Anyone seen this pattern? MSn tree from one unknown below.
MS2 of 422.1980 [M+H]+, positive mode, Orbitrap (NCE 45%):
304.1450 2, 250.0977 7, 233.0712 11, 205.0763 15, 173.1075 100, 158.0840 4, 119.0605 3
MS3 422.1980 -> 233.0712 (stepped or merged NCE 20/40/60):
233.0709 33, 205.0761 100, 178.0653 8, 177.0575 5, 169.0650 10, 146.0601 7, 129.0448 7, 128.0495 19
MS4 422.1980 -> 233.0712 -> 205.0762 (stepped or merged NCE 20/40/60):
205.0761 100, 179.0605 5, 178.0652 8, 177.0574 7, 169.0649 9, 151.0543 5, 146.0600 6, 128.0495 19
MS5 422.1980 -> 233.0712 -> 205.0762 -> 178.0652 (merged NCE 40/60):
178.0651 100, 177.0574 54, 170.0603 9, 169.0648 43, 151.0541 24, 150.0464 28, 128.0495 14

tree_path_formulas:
C26H24N5O+ -(C11H15N3)-> C15H9N2O+ -(CO)-> C14H9N2+ -(CHN)-> C13H8N+
1. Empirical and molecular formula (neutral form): C26H23N5O
2. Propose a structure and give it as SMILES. CC(C)C(NC(=O)c1cc(-c2cccnc2)nc2ccccc12)c1nc2ccccc2[nH]1
